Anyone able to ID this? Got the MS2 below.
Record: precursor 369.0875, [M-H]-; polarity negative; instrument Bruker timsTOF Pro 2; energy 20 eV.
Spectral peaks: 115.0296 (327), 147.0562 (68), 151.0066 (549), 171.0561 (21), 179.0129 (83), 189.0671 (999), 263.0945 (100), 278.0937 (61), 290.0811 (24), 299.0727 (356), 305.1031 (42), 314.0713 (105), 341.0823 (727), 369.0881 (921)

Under [M-H]-, neutral M equals 369.0875 + 1.0073 = 370.0948 Da.
formula_candidates=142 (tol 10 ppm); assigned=C17H15ClN6O2; error=+0.7 ppm; rdbe=13
Explained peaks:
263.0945 C15H11N4O-, loss of C2H3ClN2O
189.0671 C10H9N2O2-, loss of C7H5ClN4
179.0129 C7H4ClN4-, loss of C10H10N2O2
147.0562 C8H7N2O-, loss of C9H7ClN4O
Annotated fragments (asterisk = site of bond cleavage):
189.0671 *C(=O)Nc1ccc(C)c(NC(C)=O)c1
179.0129 *c1ccc(-n2cnnn2)cc1Cl
Final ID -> N(C(C)=O)c1cc(NC(=O)c2ccc(-n3cnnn3)cc2Cl)ccc1C | C17H15ClN6O2
